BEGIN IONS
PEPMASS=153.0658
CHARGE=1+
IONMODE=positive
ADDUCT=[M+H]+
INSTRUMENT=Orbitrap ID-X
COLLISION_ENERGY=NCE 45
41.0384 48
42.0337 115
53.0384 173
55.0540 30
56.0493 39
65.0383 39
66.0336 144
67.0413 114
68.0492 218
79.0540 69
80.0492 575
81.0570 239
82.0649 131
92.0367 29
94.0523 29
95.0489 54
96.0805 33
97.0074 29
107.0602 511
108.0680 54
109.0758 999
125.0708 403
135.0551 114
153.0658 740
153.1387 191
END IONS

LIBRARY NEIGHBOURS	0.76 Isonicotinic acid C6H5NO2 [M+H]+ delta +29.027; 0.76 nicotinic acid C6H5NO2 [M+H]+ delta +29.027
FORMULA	C7H8N2O2
FRAGMENTS	135.0551 C7H7N2O+; 125.0708 C6H9N2O+; 109.0758 C6H9N2+; 108.0680 C6H8N2+; 107.0602 C6H7N2+
SMILES	Cc1cc(C(=O)O)c(C)nn1
